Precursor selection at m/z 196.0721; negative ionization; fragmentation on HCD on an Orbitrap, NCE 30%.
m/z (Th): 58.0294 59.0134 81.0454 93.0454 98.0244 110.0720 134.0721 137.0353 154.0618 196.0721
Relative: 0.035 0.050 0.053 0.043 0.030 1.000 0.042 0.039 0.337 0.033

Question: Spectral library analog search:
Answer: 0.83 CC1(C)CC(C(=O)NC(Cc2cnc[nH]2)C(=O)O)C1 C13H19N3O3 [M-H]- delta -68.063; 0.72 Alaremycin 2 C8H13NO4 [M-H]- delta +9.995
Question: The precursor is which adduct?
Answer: [M-H]-
Question: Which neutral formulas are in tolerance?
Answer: C6H13F2N3S (-2.3 ppm), C8H11N3O3 (-3.4 ppm)
Question: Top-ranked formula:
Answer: C8H11N3O3
Question: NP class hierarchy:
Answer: Amino acids and Peptides > Small peptides > Dipeptides
Question: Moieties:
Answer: carboxylic acid; amide; imidazole
Question: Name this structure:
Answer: N-Acetyl-L-histidine
Question: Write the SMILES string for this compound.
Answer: N(C(C)=O)C(Cc1cnc[nH]1)C(=O)O
